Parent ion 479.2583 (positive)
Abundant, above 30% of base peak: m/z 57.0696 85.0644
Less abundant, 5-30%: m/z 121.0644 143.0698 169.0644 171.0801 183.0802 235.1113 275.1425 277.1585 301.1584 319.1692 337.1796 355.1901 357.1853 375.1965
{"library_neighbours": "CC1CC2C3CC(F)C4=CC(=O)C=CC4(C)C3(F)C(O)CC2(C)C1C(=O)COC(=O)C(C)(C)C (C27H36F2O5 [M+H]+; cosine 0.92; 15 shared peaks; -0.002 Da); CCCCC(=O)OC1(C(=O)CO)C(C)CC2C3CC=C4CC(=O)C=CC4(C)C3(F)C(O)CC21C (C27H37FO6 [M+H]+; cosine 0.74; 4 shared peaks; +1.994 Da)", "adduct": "[M+H]+", "formula": "C27H36F2O5", "groups": "ester, ketone, alcohol, steroid-type tetracycle", "name": "diflucortolone valerate", "smiles": "CCCCC(=O)OCC(=O)C1C(C)CC2C3CC(F)C4=CC(=O)C=CC4(C)C3(F)C(O)CC21C", "instrument": "Orbitrap ID-X", "collision_energy": "NCE 20"}
